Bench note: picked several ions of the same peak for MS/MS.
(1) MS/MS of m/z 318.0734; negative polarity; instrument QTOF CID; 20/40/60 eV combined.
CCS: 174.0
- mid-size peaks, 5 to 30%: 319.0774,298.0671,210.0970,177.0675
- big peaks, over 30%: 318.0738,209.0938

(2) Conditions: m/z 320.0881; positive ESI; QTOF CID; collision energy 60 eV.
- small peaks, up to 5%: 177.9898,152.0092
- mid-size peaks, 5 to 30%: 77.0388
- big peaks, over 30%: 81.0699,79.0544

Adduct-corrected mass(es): 319.0807 from 318.0734 as [M-H]-, 319.0808 from 320.0881 as [M+H]+.
- Neutral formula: C12H15F2N3O3S
- Which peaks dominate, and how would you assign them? from the [M-H]- precursor, 298.0671 C12H13FN3O3S-
- Write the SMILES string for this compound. COC(=O)C1CCCC(C(=O)Nc2nnc(C(F)F)s2)C1
